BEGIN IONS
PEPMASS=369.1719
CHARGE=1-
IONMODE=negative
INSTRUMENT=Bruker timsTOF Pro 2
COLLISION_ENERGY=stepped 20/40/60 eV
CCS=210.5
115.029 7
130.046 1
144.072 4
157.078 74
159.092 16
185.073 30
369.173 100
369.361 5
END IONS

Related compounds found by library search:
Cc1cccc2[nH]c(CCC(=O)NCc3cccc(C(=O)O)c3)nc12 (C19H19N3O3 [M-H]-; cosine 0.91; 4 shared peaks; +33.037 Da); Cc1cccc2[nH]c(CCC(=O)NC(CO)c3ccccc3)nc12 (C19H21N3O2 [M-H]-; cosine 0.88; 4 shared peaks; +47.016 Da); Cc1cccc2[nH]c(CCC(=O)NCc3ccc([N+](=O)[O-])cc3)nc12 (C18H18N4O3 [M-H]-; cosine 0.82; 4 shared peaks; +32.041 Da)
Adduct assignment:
[M-H]-
What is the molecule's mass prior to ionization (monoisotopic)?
370.1794
Which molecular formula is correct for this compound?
C23H22N4O
Identify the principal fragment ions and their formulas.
185.073 C11H9N2O-, 159.092 C10H11N2-, 157.078 C10H9N2-, 115.029 C7H3N2-
Which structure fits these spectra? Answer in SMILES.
Cc1cccc2[nH]c(CCC(=O)NCc3ccc(-c4ccncc4)cc3)nc12
Can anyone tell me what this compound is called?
3-(4-methyl-1H-1,3-benzodiazol-2-yl)-N-{[4-(pyridin-4-yl)phenyl]methyl}propanamide
